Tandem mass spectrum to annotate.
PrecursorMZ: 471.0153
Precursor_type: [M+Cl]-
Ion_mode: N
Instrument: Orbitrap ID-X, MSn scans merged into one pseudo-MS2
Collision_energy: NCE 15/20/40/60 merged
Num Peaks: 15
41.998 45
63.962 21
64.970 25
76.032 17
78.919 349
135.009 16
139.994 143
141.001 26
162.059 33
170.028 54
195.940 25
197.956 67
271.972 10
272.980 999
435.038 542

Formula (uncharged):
C19H21BrN2O3S
Top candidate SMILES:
CN(C1CCCC1)S(=O)(=O)c1ccc(C(=O)Nc2cccc(Br)c2)cc1
